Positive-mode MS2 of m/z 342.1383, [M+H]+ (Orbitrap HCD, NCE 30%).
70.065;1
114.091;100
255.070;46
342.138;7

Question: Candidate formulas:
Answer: C17H19N5OS (0.0 ppm), C16H21ClFN3O2 (+1.1 ppm), C12H22F2N3O4P (-1.7 ppm), C16H23NO5S (+3.9 ppm); 27 CHNOPSFCl formulas within 5 ppm
Question: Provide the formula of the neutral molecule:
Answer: C17H19N5OS
Question: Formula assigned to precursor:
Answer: C17H20N5OS+
Question: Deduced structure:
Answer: c1ccc(-c2cc(SCCN3CCOCC3)n3ncnc3n2)cc1
